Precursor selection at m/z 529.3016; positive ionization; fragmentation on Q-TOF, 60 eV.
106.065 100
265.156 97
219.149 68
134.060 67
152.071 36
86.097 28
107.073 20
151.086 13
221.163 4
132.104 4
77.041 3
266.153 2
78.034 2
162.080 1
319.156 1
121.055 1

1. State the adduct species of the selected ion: [2M+H]+
2. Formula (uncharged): C14H20N2O3
3. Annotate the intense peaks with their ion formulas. 265.156 C14H21N2O3+, 219.149 C13H19N2O+, 152.071 C8H10NO2+, 151.086 C8H11N2O+, 134.060 C8H8NO+, 107.073 C7H9N+, 106.065 C7H8N+, 86.097 C5H12N+
4. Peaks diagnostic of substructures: 86.097 = leucine/isoleucine immonium
5. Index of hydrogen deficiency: 6
6. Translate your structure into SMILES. C(C)C(C)C(NC(=O)C(C)c1cccnc1)C(=O)O
